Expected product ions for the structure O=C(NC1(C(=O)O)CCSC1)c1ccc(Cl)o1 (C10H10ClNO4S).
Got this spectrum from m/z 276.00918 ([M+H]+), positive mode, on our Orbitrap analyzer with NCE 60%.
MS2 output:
x 44.97916 rel 2 id CHS+,
x 72.98361 rel 14 id C3H2Cl+,
x 85.01027 rel 9 id C4H5S+,
x 87.02602 rel 2 id C4H7S+,
x 100.97854 rel 3 id C4H2ClO+,
x 102.03683 rel 5 id C4H8NS+,
x 128.97339 rel 100 id C5H2ClO2+
